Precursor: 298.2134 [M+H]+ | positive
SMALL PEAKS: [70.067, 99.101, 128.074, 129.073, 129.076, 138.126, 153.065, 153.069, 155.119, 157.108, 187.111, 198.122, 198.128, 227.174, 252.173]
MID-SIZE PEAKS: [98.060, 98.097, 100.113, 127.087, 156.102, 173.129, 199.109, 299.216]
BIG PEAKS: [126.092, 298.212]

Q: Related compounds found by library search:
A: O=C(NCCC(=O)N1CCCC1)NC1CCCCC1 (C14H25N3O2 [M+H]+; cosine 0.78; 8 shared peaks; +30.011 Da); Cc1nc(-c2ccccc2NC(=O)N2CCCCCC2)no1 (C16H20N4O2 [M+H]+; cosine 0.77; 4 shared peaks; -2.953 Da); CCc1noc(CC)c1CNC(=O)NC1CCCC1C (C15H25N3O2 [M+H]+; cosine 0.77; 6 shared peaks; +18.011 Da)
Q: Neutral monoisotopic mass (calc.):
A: 297.2052
Q: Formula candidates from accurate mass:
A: C15H27N3O3 (+3.0 ppm), C9H28N7O2P (+6.4 ppm), C10H25F2N7O (-9.2 ppm); 11 CHNOPSFCl formulas within 10 ppm
Q: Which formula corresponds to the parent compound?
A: C15H27N3O3
Q: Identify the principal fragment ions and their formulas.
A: 199.109 C9H15N2O3+; 173.129 C8H17N2O2+; 156.102 C8H14NO2+; 127.087 C6H11N2O+; 126.092 C7H12NO+; 100.113 C6H14N+; 98.097 C6H12N+; 98.060 C5H8NO+
Q: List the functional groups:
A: urea; carbamate; piperidine
Q: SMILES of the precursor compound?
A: CCOC(=O)N1CCC(NC(=O)N(CC)CC2CC2)CC1
Q: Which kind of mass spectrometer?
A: Bruker timsTOF Pro 2
Q: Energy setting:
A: 20 eV
Q: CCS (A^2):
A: 244.3
